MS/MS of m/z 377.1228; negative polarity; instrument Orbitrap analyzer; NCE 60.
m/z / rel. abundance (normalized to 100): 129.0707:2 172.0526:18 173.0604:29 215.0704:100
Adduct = [M-H]-
Fragments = 215.0704 C13H11O3-, 173.0604 C11H9O2-, 172.0526 C11H8O2-
Formula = C19H22O8
Class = Organooxygen compounds / Carbohydrates and carbohydrate conjugates
Smiles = CC(=O)c1c(C)cc2cccc(O)c2c1OC1OC(CO)C(O)C(O)C1O
